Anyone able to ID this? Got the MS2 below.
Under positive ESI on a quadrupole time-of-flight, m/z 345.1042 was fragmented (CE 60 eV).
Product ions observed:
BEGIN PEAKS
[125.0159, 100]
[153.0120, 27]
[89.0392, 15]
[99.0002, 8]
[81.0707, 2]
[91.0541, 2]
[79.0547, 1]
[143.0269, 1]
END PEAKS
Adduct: [M+H]+
Neutral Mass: 344.0961
Precursor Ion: C15H22ClN2O3S+
Fragments: 153.0120 C6H5N2OS+; 125.0159 C7H6Cl+; 89.0392 C7H5+
Diagnostic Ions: 125.0159 = chlorobenzyl
Formula: C15H21ClN2O3S
Rdbe: 6
Groups: amide, sulfonamide, benzene ring, aryl chloride
Smiles: N(CC1CCCC1NS(C)(=O)=O)C(=O)c1cc(C)cc(Cl)c1
